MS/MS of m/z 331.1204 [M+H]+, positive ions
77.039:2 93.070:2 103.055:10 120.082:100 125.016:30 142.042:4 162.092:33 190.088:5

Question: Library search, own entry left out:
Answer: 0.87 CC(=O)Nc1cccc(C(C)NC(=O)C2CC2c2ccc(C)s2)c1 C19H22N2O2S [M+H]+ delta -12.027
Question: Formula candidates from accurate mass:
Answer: C15H23Cl2F3 (+0.7 ppm), C18H19ClN2O2 (-1.2 ppm), C13H20Cl2N6 (+1.4 ppm), C10H17F3N4O5 (-6.0 ppm), C10H24Cl2N6S (-8.8 ppm); 65 CHNOPSFCl formulas within 10 ppm
Question: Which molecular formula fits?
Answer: C18H19ClN2O2
Question: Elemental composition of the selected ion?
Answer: C18H20ClN2O2+
Question: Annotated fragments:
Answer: 162.092 C10H12NO+; 125.016 C7H6Cl+; 120.082 C8H10N+
Question: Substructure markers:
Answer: 125.016 = chlorobenzyl; 120.082 = phenylalanine immonium; 77.039 = phenyl
Question: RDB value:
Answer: 10
Question: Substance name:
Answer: (2S)-N-[(4-chlorophenyl)methyl]-2-acetamido-3-phenylpropanamide
Question: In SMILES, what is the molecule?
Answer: CC(=O)NC(Cc1ccccc1)C(=O)NCc1ccc(Cl)cc1
Question: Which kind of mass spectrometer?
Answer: Bruker timsTOF Pro 2
Question: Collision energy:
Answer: 20/40/60 eV combined
Question: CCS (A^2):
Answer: 251.5
